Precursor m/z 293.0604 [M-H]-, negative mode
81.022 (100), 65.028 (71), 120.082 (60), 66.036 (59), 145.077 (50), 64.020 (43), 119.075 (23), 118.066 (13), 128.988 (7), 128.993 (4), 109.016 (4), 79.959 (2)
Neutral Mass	294.0674
Formula	C13H14N2O4S
Precursor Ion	C13H13N2O4S-
Fragments	120.082 C8H10N-; 81.022 C4H3NO-; 65.028 C4H3N-
Smiles	Cc1ccc(NS(=O)(=O)c2c[nH]c(C(=O)O)c2)cc1C
Instrument	Bruker timsTOF Pro 2
Collision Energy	60 eV
Ccs	163.4
